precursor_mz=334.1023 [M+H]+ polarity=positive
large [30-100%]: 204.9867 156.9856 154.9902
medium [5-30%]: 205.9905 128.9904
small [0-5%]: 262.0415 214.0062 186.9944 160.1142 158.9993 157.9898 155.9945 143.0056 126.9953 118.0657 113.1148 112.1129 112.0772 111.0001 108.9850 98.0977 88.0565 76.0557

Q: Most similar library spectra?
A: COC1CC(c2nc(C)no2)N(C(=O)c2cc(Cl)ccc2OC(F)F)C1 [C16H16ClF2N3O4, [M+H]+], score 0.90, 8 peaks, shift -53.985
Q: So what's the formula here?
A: C15H18ClF2NO3
Q: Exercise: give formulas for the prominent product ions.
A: 204.9867 C8H4ClF2O2+, 156.9856 C7H3ClFO+, 128.9904 C6H3ClF+, 112.1129 C7H14N+
Q: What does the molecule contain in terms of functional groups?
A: amide; benzene ring; aryl chloride
Q: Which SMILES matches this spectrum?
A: CCC1CN(C(=O)c2cc(Cl)ccc2OC(F)F)CCCO1
Q: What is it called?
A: 4-[5-chloro-2-(difluoromethoxy)benzoyl]-2-ethyl-1,4-oxazepane
Q: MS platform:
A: Bruker timsTOF Pro 2
Q: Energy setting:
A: 40 eV
Q: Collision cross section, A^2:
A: 169.2
